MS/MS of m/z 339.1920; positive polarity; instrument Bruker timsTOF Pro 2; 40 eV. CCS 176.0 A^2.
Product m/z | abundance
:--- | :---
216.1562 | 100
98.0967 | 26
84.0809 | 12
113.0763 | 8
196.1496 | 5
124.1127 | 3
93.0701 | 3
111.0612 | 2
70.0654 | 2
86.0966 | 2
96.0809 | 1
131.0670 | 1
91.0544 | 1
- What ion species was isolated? [M+H]+
- Give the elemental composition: C15H28F2N2O2S
- Precursor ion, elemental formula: C15H29F2N2O2S+
- Identify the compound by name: N-{1-[(4,4-difluorocyclohexyl)methyl]piperidin-4-yl}-N-methylethane-1-sulfonamide
- In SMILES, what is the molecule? CCS(=O)(=O)N(C)C1CCN(CC2CCC(F)(F)CC2)CC1
